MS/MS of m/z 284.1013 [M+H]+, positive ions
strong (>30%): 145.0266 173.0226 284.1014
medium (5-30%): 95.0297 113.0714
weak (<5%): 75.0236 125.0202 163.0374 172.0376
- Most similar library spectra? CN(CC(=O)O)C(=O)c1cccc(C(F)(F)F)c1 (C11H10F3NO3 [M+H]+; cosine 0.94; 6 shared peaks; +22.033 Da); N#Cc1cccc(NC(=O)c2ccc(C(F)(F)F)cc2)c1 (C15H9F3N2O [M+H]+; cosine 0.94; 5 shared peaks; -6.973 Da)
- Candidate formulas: C13H12F3N3O (+2.7 ppm), C7H14F5N3O3 (-5.3 ppm), C16H11F2N3 (+6.8 ppm), C9H19Cl2N5O (-9.3 ppm); 31 CHNOPSFCl formulas within 10 ppm
- Candidate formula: C13H12F3N3O
- Top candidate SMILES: Cc1cc(NC(=O)c2cccc(C(F)(F)F)c2)n(C)n1
- Instrument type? Bruker timsTOF Pro 2
- CE: 20/40/60 eV combined
- Collision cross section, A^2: 166.7
